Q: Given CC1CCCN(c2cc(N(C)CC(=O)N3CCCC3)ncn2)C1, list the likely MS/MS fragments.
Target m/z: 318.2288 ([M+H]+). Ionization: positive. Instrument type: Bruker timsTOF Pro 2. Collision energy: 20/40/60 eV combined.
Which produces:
318.229: 999;
247.156: 579;
219.161: 956;
205.145: 147;
163.099: 22;
149.108: 37;
149.083: 48;
137.082: 36;
135.068: 30;
125.108: 22;
122.071: 22;
95.061: 34
